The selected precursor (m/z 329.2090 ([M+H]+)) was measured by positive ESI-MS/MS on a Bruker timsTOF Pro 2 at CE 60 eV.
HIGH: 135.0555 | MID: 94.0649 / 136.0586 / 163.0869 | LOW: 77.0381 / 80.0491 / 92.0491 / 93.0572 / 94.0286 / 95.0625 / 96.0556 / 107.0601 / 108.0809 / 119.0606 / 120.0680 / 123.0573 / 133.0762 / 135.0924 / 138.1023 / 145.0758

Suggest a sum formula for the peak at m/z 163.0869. C9H11N2O+
Precursor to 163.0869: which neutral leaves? C8H14N4
Based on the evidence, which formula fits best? C17H24N6O
Which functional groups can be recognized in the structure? amide, pyrazole
Compound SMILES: Cn1cc(C(=O)NCc2nnc3n2CCCCC3)c(C2CCC2)n1
